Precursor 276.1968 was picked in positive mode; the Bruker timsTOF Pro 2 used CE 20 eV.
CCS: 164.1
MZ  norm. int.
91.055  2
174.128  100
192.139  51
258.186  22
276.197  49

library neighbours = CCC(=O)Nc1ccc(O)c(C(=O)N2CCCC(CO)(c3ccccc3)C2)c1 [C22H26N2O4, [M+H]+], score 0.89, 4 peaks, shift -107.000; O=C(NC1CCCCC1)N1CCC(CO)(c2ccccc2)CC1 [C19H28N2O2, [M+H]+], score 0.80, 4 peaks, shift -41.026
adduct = [M+H]+
candidate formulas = C14H26FNO3 (-0.5 ppm), C17H25NO2 (+3.6 ppm), C12H26ClN5 (+6.7 ppm), C10H22FN7O (+9.2 ppm), C12H23F2N5 (-9.6 ppm); 7 CHNOPSFCl formulas within 10 ppm
formula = C17H25NO2
rdbe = 6
name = 1-[3-(hydroxymethyl)-3-phenylpiperidin-1-yl]-2-methylbutan-1-one
smiles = CCC(C)C(=O)N1CCCC(CO)(c2ccccc2)C1
